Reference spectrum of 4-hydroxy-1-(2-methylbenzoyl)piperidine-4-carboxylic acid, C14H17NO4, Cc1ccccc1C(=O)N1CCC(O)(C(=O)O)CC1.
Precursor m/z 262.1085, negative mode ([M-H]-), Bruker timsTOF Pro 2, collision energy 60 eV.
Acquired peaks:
mz,intensity
69.0345,999
134.0581,410
91.0562,317
116.0504,200
134.0618,62
Collision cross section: 165.0
